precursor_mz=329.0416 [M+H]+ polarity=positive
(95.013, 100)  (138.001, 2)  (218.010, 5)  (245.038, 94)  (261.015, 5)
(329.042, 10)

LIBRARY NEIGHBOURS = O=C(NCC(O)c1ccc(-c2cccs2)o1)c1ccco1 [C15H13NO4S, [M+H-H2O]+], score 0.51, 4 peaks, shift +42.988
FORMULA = C16H12N2O2S2
FRAGMENTS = 245.038 C12H9N2O2S+; 218.010 C11H8NS2+; 95.013 C5H3O2+
SMILES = O=C(c1ccco1)N1N=C(c2cccs2)CC1c1cccs1
INSTRUMENT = Orbitrap ID-X
COLLISION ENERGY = NCE 20
